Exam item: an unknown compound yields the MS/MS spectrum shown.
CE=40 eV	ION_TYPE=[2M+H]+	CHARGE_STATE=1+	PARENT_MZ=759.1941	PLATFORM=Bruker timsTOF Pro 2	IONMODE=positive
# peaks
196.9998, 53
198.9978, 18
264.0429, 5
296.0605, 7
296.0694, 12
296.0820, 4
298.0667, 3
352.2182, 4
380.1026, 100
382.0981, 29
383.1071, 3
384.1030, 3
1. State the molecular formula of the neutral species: C17H18ClN3O5
2. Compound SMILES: COC1CC(c2nnc(C)o2)N(C(=O)c2cc(Cl)c3c(c2)OCCO3)C1
